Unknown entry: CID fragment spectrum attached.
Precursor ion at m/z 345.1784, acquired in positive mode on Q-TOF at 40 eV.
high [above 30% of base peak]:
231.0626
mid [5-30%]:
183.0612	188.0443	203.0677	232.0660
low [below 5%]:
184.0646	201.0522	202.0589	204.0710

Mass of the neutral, [M+H]+ basis: 345.1784 - 1.0073 = 344.1711 Da
Formula: C20H22F2N2O, +3.2 ppm, RDBE 10 (one of 47 candidates at 10 ppm).
Fragment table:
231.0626 C14H9F2O+, loss of C6H14N2
203.0677 C13H9F2+, loss of C7H14N2O
188.0443 C12H6F2+, loss of C8H17N2O
Substructures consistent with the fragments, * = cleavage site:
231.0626 *C(=O)c1ccc(-c2ccc(F)cc2C)c(F)c1
203.0677 *c1ccc(-c2ccc(F)cc2C)c(F)c1
188.0443 *c1ccc(-c2ccc(F)cc2*)c(F)c1
Solution: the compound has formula C20H22F2N2O and SMILES CNCC1CCN(C(=O)c2ccc(-c3ccc(F)cc3C)c(F)c2)C1.
